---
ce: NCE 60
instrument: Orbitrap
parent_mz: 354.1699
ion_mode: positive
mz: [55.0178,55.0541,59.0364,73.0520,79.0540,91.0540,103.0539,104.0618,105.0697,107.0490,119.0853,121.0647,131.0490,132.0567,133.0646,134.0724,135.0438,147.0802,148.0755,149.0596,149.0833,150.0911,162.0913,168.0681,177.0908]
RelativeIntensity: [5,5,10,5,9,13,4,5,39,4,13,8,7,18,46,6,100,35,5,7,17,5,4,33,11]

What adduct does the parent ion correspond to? [M+H-H2O]+. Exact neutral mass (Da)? 371.1733. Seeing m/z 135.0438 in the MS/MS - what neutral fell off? C13H17NO2. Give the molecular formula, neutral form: C21H25NO5. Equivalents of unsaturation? 10. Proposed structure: c1cc2c(o1)CCCC2(O)CNC(=O)COc1cccc2c1OC(C)(C)C2.
